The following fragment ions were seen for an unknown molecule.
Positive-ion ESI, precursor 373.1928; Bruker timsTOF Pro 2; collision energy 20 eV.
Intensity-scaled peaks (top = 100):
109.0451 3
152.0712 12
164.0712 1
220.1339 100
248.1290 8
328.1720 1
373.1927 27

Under [M+H]+, neutral M equals 373.1928 - 1.0073 = 372.1855 Da.
Of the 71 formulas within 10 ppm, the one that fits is C21H25FN2O3 (+1.6 ppm, RDBE 10).
Peak-by-peak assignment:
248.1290 C14H18NO3+, loss of C7H8FN
109.0451 C7H6F+, loss of C14H20N2O3; fluorobenzyl
Annotation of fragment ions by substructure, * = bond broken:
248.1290 *C(=O)C(CC(C)C)N1C(=O)C2CC=CCC2C1=O
109.0451 *Cc1ccccc1F
Correct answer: CC(C)CC(C(=O)NCc1ccccc1F)N1C(=O)C2CC=CCC2C1=O with formula C21H25FN2O3
